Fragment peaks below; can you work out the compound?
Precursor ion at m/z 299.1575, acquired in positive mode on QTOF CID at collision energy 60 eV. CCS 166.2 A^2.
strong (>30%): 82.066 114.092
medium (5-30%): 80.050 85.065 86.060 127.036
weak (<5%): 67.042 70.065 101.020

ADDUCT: [M+H]+
NEUTRAL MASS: 298.1493
PRECURSOR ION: C15H21F2N2O2+
FRAGMENTS: 127.036 C7H5F2+; 114.092 C6H12NO+; 85.065 C5H9O+; 82.066 C5H8N+; 80.050 C5H6N+
DIAGNOSTIC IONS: 70.065 = pyrrolinium (proline/pyrrolidine immonium)
FORMULA: C15H20F2N2O2
RDBE: 6
GROUPS: amide, methoxy, secondary amine, benzene ring, pyrrolidine, aryl fluoride
SMILES: COCC1(C(=O)N(C)Cc2ccc(F)cc2F)CCCN1
